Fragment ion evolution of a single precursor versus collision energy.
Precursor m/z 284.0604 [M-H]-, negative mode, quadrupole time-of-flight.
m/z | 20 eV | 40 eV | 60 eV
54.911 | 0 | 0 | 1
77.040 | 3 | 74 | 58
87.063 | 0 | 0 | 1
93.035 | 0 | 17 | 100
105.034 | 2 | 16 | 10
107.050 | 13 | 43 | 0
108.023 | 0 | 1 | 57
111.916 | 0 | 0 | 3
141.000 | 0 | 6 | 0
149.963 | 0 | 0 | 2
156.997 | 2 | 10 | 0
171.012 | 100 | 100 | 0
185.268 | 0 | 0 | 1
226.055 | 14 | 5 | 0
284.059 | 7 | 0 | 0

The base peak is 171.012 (C7H7O3S-) when the collision energy is low and 93.035 (C6H5O-) when it is high.
Fragments	226.055 C10H12NO3S-; 171.012 C7H7O3S-; 107.050 C7H7O-; 105.034 C7H5O-; 93.035 C6H5O-; 77.040 C6H5-
Formula	C12H15NO5S
Smiles	C=CCN(CC(=O)O)S(=O)(=O)c1ccccc1OC
